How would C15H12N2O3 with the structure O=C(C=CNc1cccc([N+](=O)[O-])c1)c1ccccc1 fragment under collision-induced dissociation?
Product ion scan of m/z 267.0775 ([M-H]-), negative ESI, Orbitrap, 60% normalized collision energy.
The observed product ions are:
-----
> <45.9930, 100.0> (NO2-)
> <144.0451, 71.7> (C9H6NO-)
> <132.0450, 52.5> (C8H6NO-)
> <131.0372, 45.6> (C8H5NO-)
> <218.0603, 43.9>
> <116.0502, 24.3> (C8H6N-)
> <102.0345, 24.0>
> <137.0352, 21.7> (C6H5N2O2-)
> <107.0373, 21.3> (C6H5NO-)
> <220.0759, 17.5> (C15H10NO-)
> <90.0345, 15.7> (C6H4N-)
> <65.9981, 13.5> (C3NO-)
> <104.0502, 8.9>
> <236.0708, 5.8> (C15H10NO2-)
> <41.0029, 5.6>
> <115.0424, 5.2> (C8H5N-)
-----
